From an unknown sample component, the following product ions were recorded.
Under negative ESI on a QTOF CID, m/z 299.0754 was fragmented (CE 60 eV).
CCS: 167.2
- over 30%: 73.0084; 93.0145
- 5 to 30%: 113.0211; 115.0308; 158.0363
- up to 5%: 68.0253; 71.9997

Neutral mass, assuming [M-H]-: 299.0754 + 1.0073 = 300.0827 Da.
Elemental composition C15H10F2N4O (+1.4 ppm, RDBE 12), picked from 50 formulas within 10 ppm.
Here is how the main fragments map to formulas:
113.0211 C6H3F2-, loss of C9H6N4O
93.0145 C6H2F-, loss of C9H7FN4O
73.0084 C6H-, loss of C9H8F2N4O
71.9997 C6-, loss of C9H9F2N4O
Fragment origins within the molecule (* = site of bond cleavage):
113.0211 *c1cc(F)cc(F)c1
73.0084 *c1cccc(*)c1
Hit: 3,5-difluoro-N-[3-(4H-1,2,4-triazol-4-yl)phenyl]benzamide, C15H10F2N4O, O=C(Nc1cccc(-n2cnnc2)c1)c1cc(F)cc(F)c1
